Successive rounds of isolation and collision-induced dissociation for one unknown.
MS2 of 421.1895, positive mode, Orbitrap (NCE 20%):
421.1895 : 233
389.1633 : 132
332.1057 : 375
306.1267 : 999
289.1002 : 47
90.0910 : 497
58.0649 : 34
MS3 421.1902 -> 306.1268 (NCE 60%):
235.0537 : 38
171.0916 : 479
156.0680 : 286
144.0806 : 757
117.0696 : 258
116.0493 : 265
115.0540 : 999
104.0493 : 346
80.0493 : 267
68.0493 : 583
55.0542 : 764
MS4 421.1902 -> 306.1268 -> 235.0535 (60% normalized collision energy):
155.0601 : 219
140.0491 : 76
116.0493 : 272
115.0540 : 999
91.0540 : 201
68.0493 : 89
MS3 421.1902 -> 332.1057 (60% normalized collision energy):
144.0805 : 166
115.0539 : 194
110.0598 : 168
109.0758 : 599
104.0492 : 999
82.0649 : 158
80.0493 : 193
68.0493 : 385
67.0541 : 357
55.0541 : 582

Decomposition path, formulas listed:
C20H29N4O4S+ -(C5H9NO2)-> C15H20N3O2S+ -(C4H9N)-> C11H11N2O2S+
C20H29N4O4S+ -(C4H11NO)-> C16H18N3O3S+
ADDUCT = [M+H]+
FORMULA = C20H28N4O4S
SMILES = COCCCNC(=O)NC1CCN(C2=NS(=O)(=O)C(c3ccccc3)=C2C)CC1
NAME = 1-(3-METHOXYPROPYL)-3-[1-(4-METHYL-1,1-DIOXIDO-5-PHENYL-3-ISOTHIAZOLYL)-4-PIPERIDINYL]UREA
